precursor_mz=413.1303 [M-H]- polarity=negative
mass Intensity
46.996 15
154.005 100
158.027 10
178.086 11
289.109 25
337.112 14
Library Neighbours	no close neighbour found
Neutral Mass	414.1380
Candidate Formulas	C23H21F3N2S (-0.4 ppm), C19H27ClN2O4S (-1.0 ppm), C20H20ClFN6O (+1.1 ppm); 94 CHNOPSFCl formulas within 5 ppm
Formula	C19H27ClN2O4S
Fragments	46.996 CH3S-
Smiles	COC(=O)C(CCSC)NC(=O)C(CC(C)C)NC(=O)c1ccc(Cl)cc1
Instrument	Orbitrap ID-X
Collision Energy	30% (normalized)
